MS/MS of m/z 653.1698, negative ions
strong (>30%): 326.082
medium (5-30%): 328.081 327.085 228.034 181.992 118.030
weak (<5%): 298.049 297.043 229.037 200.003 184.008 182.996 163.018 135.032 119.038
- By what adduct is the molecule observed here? [2M-H]-
- Molecular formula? C13H17N3O5S
- Formula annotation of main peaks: 228.034 C9H10NO4S-; 181.992 C7H4NO3S-; 118.030 C7H4NO-
- Top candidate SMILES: CCONC(=O)c1cccc(S(=O)(=O)N2CCNC(=O)C2)c1
- Instrument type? Bruker timsTOF Pro 2
- CE: 20/40/60 eV combined
- CCS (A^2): 233.2
